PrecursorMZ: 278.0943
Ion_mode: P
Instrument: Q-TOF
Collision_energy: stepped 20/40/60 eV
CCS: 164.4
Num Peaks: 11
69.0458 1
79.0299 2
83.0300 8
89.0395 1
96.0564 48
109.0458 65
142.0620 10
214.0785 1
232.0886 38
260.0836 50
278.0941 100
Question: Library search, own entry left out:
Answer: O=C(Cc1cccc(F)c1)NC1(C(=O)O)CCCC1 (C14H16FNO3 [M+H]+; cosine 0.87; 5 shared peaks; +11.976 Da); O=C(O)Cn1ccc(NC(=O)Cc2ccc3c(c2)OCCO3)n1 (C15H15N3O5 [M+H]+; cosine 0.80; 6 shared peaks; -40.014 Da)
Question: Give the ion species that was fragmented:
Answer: [M+H]+
Question: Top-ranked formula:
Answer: C13H12FN3O3
Question: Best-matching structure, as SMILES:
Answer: O=C(O)Cn1ccc(NC(=O)Cc2cccc(F)c2)n1
